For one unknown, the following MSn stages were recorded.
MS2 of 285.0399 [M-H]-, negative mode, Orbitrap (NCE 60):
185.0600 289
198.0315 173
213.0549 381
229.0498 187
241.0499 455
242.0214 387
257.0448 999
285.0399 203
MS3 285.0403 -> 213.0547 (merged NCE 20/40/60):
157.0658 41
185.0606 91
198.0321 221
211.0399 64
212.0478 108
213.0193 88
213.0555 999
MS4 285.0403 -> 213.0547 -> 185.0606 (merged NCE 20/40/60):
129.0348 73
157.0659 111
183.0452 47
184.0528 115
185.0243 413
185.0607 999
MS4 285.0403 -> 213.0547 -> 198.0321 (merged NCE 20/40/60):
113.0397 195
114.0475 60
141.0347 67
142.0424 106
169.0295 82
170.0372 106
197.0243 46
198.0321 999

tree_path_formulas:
C15H9O6- -(C2O3)-> C13H9O3- -(CO)-> C12H9O2-
C15H9O6- -(C2O3)-> C13H9O3- -(CH3)-> C12H6O3-
Q: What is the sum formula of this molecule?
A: C15H10O6
Q: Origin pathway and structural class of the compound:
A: Polyketides / Polycyclic aromatic polyketides / Anthraquinones and anthrones
Q: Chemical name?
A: 3-hydroxymorindone
Q: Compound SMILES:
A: Cc1c(O)cc2c(c1O)C(=O)c1ccc(O)c(O)c1C2=O
Q: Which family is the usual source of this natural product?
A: Rubiaceae
